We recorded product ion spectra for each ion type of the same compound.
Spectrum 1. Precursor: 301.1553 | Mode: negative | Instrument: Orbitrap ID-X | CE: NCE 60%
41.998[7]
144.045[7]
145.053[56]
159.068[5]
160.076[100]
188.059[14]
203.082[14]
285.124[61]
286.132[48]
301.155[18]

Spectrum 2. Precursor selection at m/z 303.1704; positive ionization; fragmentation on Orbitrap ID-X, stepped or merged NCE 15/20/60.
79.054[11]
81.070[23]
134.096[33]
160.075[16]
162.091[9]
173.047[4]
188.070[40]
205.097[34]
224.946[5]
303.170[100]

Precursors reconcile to 302.1626 from 301.1553 as [M-H]-; 302.1631 from 303.1704 as [M+H]+.
FORMULA: C17H22N2O3
FRAGMENTS: from the [M+H]+ precursor, 205.097 C11H13N2O2+; 188.070 C11H10NO2+; 160.075 C10H10NO+; 134.096 C9H12N+; 81.070 C6H9+
SMILES: CC1(C)C(=O)Nc2ccc(C(=O)NC3CCC(O)CC3)cc21
